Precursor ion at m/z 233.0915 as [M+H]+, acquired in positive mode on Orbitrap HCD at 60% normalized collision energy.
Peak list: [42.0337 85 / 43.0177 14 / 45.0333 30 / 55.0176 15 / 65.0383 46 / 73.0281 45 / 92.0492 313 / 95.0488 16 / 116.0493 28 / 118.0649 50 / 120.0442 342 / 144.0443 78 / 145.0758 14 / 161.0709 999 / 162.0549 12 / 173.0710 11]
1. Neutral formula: C12H12N2O3
2. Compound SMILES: Cc1nc2ccccc2c(=O)n1CCC(=O)O
3. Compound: 3-(2-METHYL-4-OXO-4H-QUINAZOLIN-3-YL)-PROPIONIC ACID
